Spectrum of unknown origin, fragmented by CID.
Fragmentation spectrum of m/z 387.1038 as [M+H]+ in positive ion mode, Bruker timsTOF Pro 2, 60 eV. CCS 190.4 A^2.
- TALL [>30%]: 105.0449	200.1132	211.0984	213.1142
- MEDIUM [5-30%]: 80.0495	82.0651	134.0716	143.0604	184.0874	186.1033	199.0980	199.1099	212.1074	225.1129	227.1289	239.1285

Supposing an [M+H]+ ion, M works out to 387.1038 - 1.0073 = 386.0965 Da.
For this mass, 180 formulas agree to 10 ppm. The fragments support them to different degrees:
C18H19N4O2PS -0.3 ppm, 100%
C19H19ClN4OS -0.7 ppm, 100%
C17H15FN6O2S +1.0 ppm, 100%
C16H22N2O5S2 -1.3 ppm, 100%
C16H14N6O6 -2.5 ppm, 100%
Fragment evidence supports C19H19ClN4OS and C16H14N6O6 equally; accepted formula C19H19ClN4OS at -0.7 ppm with RDBE 12.
Breaking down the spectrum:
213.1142 C12H13N4+, loss of C7H7ClOS
211.0984 C12H11N4+, loss of C7H9ClOS
186.1033 C11H12N3+, loss of C8H8ClNOS
184.0874 C11H10N3+, loss of C8H10ClNOS
105.0449 C6H5N2+, loss of C13H15ClN2OS
Fragment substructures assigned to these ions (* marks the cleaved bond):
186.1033 *c1nc(-c2cccnc2)nc(C)c1C
184.0874 *c1nc(-c2cccnc2)nc(C)c1C
105.0449 *c1nc(*)c(C)c(C)n1
Which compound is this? 2-(5-chlorothiophen-2-yl)-4-[5,6-dimethyl-2-(pyridin-3-yl)pyrimidin-4-yl]morpholine, C19H19ClN4OS, SMILES Cc1nc(-c2cccnc2)nc(N2CCOC(c3ccc(Cl)s3)C2)c1C.
